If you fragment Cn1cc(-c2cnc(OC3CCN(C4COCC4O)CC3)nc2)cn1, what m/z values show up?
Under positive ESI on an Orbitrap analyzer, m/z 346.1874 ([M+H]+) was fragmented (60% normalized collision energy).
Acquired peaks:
msms = [(55.0539,0.65,"C4H7+"),(70.0648,0.44,"C4H8N+"),(83.0725,0.84,"C5H9N+"),(84.0804,0.67,"C5H10N+"),(116.0702,0.62,"C5H10NO2+"),(126.0909,1.00,"C7H12NO+"),(170.1173,0.50,"C9H16NO2+"),(177.0769,0.66,"C8H9N4O+")]
